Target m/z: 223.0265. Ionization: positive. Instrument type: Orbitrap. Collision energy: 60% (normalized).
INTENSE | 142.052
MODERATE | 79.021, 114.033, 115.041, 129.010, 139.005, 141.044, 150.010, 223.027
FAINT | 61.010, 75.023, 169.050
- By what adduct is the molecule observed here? [M+H]+
- Mass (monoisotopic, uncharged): 222.0196
- Give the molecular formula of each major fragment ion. 142.052 C9H6N2+; 141.044 C9H5N2+; 75.023 C6H3+
- How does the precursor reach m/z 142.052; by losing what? CH2ClO2
- What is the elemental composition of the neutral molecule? C10H7ClN2O2
- Unsaturation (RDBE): 8
- Key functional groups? carboxylic acid; benzene ring; pyrazole; aryl chloride
- Assigned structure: O=C(O)c1ccn(-c2ccc(Cl)cc2)n1
